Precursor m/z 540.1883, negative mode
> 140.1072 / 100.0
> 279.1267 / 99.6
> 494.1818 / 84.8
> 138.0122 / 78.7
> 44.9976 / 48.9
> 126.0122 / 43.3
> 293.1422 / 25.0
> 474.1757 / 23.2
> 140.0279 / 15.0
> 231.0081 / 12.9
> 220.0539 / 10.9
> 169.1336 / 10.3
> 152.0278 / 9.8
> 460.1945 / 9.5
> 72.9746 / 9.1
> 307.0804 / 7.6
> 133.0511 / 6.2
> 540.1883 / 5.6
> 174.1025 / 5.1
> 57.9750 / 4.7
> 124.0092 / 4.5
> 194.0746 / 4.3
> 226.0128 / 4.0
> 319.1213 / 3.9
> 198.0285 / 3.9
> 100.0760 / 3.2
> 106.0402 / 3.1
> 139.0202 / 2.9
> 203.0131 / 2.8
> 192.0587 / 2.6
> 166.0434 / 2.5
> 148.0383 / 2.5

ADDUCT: [M+HCOO]-
NEUTRAL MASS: 495.1916
FORMULA: C23H28F3N5O2S
PRECURSOR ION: C24H29F3N5O4S-
FRAGMENTS: 57.9750 CNS-
GROUPS: amide; thioether; benzene ring; piperidine; trifluoromethyl
SMILES: CCCNC(=O)C1CCCN(c2ccc(SCC(=O)NCc3ccc(C(F)(F)F)cc3)nn2)C1
INSTRUMENT: Orbitrap ID-X
COLLISION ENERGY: merged NCE 15/20/60
